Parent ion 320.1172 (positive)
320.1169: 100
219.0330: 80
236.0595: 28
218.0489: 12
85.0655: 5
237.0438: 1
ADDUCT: [M+H]+
CANDIDATE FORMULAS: C12H19FN3O4P (+0.6 ppm), C15H23Cl2NO2 (-2.1 ppm), C16H18ClN3O2 (+3.7 ppm), C9H12F3N9O (-5.5 ppm), C10H17N5O7 (-9.0 ppm); 52 CHNOPSFCl formulas within 10 ppm
FORMULA: C16H18ClN3O2
PRECURSOR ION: C16H19ClN3O2+
FRAGMENTS: 236.0595 C11H11ClN3O+; 219.0330 C11H8ClN2O+; 218.0489 C11H9ClN3+; 85.0655 C5H9O+
SMILES: Cc1cn(-c2ccccc2Cl)nc1C(=O)NC1(C)CCOC1
INSTRUMENT: Bruker timsTOF Pro 2
COLLISION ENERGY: 20 eV
CCS: 175.9
